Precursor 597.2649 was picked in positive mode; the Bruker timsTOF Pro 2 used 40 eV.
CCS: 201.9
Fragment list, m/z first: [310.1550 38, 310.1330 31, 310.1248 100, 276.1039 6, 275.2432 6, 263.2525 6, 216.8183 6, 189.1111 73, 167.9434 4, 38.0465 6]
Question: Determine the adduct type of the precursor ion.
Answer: [2M+Na]+
Question: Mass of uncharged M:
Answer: 287.1382
Question: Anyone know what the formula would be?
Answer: C14H17N5O2
Question: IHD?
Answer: 9
Question: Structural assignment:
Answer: C(Cc1nnc2n1CCCC2)NC(=O)c1ncccc1O
